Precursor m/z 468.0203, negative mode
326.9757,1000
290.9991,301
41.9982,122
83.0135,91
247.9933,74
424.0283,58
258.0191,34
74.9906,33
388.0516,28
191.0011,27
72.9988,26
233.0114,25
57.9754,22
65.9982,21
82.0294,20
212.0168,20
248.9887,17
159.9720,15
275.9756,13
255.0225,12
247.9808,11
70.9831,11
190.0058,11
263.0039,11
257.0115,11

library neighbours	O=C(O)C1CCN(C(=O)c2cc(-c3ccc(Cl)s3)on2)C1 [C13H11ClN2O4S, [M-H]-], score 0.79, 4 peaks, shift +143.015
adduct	[M-H]-
formula	C19H17Cl2N3O5S
fragments	424.0283 C18H16Cl2N3O3S-; 83.0135 C4H3O2-; 41.9982 CNO-
neutral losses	CO2 (carbon dioxide) to 424.0283
class	Organic acids and derivatives > Carboxylic acids and derivatives > Amino acids, peptides, and analogues
smiles	OC(=O)C1N2C(=O)C(NC(=O)c3c(-c4c(Cl)cccc4Cl)noc3C)C2SC1(C)C
name	dicloxacillin
instrument	Orbitrap ID-X, MSn scans merged into one pseudo-MS2
collision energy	NCE 15/20/40/60 merged
